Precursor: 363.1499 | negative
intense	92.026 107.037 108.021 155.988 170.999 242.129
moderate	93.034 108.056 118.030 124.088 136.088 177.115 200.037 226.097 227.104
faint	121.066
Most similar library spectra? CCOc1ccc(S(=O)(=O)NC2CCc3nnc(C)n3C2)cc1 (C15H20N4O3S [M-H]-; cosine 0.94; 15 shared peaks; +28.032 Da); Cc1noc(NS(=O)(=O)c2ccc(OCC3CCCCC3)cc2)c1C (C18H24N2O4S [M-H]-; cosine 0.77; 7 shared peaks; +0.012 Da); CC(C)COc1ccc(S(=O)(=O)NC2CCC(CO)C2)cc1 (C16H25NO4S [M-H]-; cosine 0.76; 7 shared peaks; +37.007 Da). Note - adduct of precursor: [M-H]-. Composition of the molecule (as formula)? C17H24N4O3S. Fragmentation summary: 200.037 C8H10NO3S-; 177.115 C9H13N4-; 136.088 C7H10N3-; 124.088 C6H10N3-; 121.066 C8H9O-; 108.056 C5H6N3-; 93.034 C6H5O-; 92.026 C4H2N3-. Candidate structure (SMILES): CCOc1ccc(S(=O)(=O)NC2CCc3nnc(C(C)C)n3C2)cc1. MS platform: Bruker timsTOF Pro 2. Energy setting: 60 eV. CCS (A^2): 193.2.
